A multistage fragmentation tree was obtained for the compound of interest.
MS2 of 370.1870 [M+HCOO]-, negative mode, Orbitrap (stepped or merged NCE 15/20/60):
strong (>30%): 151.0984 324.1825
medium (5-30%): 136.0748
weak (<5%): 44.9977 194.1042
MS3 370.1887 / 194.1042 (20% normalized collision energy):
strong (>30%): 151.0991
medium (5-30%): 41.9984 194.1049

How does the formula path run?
C19H24N5O3-, minus C11H12O2 gives C8H12N5O-
1. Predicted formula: C18H23N5O
2. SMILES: C1c2ccccc2C(C)C1NC(=O)Nc1cc(C)nnc1N(C)C
3. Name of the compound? rac-1-[3-(dimethylamino)-6-methylpyridazin-4-yl]-3-[(1R,2S)-1-methyl-2,3-dihydro-1H-inden-2-yl]urea
